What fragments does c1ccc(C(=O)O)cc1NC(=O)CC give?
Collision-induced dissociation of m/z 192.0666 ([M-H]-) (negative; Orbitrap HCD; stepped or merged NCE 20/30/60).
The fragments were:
Ion m/z:
148.0767, 72.0454, 92.0506, 192.0664, 41.9984, 55.0187
Relative:
100, 28, 19, 13, 11, 3
